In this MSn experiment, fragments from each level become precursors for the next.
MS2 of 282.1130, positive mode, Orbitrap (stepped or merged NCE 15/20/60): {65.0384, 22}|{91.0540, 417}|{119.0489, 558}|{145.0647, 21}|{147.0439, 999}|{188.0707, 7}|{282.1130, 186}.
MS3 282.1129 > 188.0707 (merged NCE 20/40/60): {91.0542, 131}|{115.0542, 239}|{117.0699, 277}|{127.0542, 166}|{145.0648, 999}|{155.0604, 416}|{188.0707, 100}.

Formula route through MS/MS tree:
C17H16NO3+ -(C6H6O)-> C11H10NO2+
Precursor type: [M+H-H2O]+
Elemental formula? C17H17NO4
Compound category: Phenylpropanoids and polyketides > Cinnamic acids and derivatives > Hydroxycinnamic acids and derivatives
Structure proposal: O=C(C=Cc1ccc(O)cc1)NCC(O)c1ccc(O)cc1
Compound: N-trans-p-Coumaroyloctopamine
